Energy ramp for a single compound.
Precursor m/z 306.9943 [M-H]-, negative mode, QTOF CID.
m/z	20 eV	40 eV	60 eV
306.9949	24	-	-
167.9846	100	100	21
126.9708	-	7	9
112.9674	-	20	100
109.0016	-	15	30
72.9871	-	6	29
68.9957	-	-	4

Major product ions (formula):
167.9846 C3HF3N3S-
Neutral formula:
C9H7F3N4OS2
SMILES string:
O=C(NCc1cccs1)Nc1nnc(C(F)(F)F)s1
